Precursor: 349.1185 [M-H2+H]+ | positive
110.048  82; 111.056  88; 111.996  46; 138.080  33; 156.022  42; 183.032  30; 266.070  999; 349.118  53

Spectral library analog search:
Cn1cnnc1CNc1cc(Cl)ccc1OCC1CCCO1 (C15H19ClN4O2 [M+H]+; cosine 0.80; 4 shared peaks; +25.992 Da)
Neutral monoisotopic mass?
350.1258
Formulas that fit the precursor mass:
C20H18N2O4 (+0.6 ppm), C15H19ClN6O2 (+3.1 ppm), C11H17F3N8S (+5.6 ppm), C13H26F3O3PS (-6.8 ppm), C11H25F2N2O4PS (+8.0 ppm); 88 CHNOPSFCl formulas within 10 ppm
Predicted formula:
C15H19ClN6O2
Formula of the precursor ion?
C15H18ClN6O2+
What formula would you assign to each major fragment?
266.070 C12H13ClN3O2+, 183.032 C8H8ClN2O+, 156.022 C7H7ClNO+, 111.996 C5H3ClN+, 111.056 C5H7N2O+
Moieties:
amide; tertiary amine; pyridine; aryl chloride
In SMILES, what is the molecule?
Cc1nnc2n1CC(C(=O)NCCOc1cncc(Cl)c1)N(C)C2
Instrument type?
Bruker timsTOF Pro 2
Which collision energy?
stepped 20/40/60 eV
Collision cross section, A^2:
170.4
